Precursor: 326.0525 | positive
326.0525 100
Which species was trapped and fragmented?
[M+H]+
Possible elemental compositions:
C8H12ClF4N3O4 (-0.1 ppm), C15H11N5S2 (-1.1 ppm), C14H15NO4S2 (+3.0 ppm), C9H8ClF4N7 (-4.2 ppm); 42 CHNOPSFCl formulas within 5 ppm
Suggest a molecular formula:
C15H11N5S2
Precursor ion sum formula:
C15H12N5S2+
Instrument:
Orbitrap ID-X
Collision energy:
20% (normalized)
